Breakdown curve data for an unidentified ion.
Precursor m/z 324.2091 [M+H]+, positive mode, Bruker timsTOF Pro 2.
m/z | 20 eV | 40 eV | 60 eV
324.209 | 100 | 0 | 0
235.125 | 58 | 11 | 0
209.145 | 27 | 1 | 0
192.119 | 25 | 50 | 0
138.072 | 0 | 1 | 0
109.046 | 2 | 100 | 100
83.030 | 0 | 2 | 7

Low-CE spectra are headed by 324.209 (C17H27FN3O2+); high-CE spectra are headed by 109.046 (C7H6F+).
Chemical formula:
C17H26FN3O2
Structure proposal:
N(C(=O)NC(CC)CO)C1CCN(Cc2ccccc2F)CC1
Chemical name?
1-{1-[(2-fluorophenyl)methyl]piperidin-4-yl}-3-[(2S)-1-hydroxybutan-2-yl]urea
